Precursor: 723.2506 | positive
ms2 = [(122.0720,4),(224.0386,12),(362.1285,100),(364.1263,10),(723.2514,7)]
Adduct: [2M+H]+
Formula: C16H19N5O3S
Fragments: 122.0720 C6H8N3+
Smiles: O=C(NCc1nnc2n1CCC2)c1cccc(N2CCCS2(=O)=O)c1
Name: 3-(1,1-dioxo-1lambda6,2-thiazolidin-2-yl)-N-({5H,6H,7H-pyrrolo[2,1-c][1,2,4]triazol-3-yl}methyl)benzamide
Instrument: Bruker timsTOF Pro 2
Collision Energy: stepped 20/40/60 eV
Ccs: 247.5
